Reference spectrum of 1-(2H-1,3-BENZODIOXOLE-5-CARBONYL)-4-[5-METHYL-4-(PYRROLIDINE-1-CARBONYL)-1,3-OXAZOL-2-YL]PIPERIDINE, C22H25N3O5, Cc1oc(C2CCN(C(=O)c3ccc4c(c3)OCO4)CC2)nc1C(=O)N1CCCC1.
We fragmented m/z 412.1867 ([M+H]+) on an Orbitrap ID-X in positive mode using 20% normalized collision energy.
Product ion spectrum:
(149.0231 672)
(179.0619 41)
(290.1501 24)
(316.1101 77)
(412.1864 999)
